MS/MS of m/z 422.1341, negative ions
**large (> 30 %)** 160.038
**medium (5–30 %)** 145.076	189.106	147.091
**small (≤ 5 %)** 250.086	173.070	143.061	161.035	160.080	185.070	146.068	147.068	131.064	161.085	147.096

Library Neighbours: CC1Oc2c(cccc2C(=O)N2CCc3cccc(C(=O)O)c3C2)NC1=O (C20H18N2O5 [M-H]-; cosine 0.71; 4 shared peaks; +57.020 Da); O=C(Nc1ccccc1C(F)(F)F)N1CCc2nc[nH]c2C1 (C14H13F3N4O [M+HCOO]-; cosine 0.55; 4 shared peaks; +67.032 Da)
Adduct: [M+HCOO]-
Neutral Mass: 377.1351
Formula: C19H18F3N3O2
Fragments: 160.038 C7H5F3N-; 145.076 C9H9N2-
Smiles: FC(F)(F)c1ccc(NC(=O)N2CCc3c(cccc3NC(C)=O)C2)cc1
Instrument: Bruker timsTOF Pro 2
Collision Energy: 60 eV
Ccs: 197.6
